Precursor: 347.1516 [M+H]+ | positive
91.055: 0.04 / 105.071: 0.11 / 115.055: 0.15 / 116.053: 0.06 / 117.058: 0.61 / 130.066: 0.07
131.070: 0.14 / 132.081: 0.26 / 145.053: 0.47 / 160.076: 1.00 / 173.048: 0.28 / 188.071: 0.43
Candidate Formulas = C16H27Cl2F3 (+0.4 ppm), C13H24F2O8 (+1.2 ppm), C20H18N4O2 (+3.9 ppm), C16H23FO7 (+4.5 ppm), C11H28Cl2N6S (-8.7 ppm); 72 CHNOPSFCl formulas within 10 ppm
Formula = C20H18N4O2
Precursor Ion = C20H19N4O2+
Name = 3,3-dimethyl-2-oxo-N-[4-(1H-pyrazol-3-yl)phenyl]-2,3-dihydro-1H-indole-5-carboxamide
Smiles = c1cc(-c2ccc(NC(=O)c3ccc4c(c3)C(C)(C)C(=O)N4)cc2)n[nH]1
Instrument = Bruker timsTOF Pro 2
Collision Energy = 60 eV
Ccs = 204.1
